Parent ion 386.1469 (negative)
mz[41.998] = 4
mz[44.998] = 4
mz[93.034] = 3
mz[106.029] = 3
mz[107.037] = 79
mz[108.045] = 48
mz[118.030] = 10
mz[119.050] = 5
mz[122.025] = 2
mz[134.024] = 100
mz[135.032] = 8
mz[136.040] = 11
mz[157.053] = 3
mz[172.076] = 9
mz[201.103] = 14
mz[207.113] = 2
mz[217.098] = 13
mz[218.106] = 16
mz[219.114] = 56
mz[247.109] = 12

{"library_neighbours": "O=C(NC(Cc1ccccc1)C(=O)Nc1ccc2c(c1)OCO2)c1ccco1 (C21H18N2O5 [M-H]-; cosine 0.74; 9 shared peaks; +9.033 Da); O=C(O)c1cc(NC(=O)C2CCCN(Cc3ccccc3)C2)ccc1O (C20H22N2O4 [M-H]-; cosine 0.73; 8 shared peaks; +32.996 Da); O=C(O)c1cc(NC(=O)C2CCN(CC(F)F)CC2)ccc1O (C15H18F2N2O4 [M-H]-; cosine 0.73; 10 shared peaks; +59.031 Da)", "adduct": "[M-H]-", "candidate_formulas": "C18H21N5O5 (-0.2 ppm), C21H26ClN3S (+1.5 ppm), C13H30ClN5O2S2 (+3.2 ppm), C19H17N9O (-3.7 ppm), C11H26FN7O3S2 (+5.0 ppm); 44 CHNOPSFCl formulas within 5 ppm", "formula": "C18H21N5O5", "fragments": "219.114 C12H15N2O2-; 218.106 C12H14N2O2-; 201.103 C12H13N2O-; 134.024 C7H4NO2-; 108.045 C6H6NO-", "smiles": "c12ccc(NC(=O)C3CCN(C(=O)NCc4nc(C)no4)CC3)cc1OCO2", "instrument": "Orbitrap ID-X", "collision_energy": "NCE 60"}
